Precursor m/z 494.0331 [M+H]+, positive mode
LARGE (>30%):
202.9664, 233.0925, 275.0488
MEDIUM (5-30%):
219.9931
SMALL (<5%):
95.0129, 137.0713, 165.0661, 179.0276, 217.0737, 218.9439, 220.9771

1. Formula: C21H17Cl2N3O5S
2. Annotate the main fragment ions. 233.0925 C12H13N2O3+; 219.9931 C8H8Cl2NO2+; 202.9664 C8H5Cl2O2+; 95.0129 C5H3O2+
3. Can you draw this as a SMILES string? COc1ccc(NC(=O)c2ccco2)cc1NC(=S)NC(=O)c1cc(Cl)cc(Cl)c1OC
4. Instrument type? Orbitrap ID-X
5. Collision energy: NCE 30%
